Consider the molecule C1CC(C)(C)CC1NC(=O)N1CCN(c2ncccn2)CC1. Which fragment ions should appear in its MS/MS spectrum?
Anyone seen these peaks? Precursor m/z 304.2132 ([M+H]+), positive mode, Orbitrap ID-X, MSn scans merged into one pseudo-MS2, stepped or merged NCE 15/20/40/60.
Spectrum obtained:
above 30% of base peak: m/z 122.0712 / 165.1134
5-30%: m/z 80.0494 / 97.0396 / 95.0603 / 44.0495 / 96.0556
below 5%: m/z 148.0869
